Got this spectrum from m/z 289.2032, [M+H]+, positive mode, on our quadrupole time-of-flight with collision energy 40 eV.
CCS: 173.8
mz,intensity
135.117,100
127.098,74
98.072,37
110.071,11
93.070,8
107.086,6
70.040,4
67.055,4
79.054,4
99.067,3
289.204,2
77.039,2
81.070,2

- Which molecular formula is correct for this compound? C16H24N4O
- Annotation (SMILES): C12CC3CC(C1)C(C(=O)NCc1nncn1CC)C(C2)C3
